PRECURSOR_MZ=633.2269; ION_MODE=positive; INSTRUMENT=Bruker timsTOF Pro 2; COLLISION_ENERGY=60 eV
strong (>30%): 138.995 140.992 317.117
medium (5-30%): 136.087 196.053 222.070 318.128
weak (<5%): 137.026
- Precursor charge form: [2M+H]+
- What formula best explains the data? C16H17ClN4O
- MS2 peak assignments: 317.117 C16H18ClN4O+, 222.070 C12H13ClNO+, 196.053 C10H11ClNO+, 138.995 C7H4ClO+, 136.087 C7H10N3+
- Key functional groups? amide, benzene ring, aryl chloride
- Canonical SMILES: O=C(c1ccccc1Cl)N1CCCN(c2cnccn2)CC1
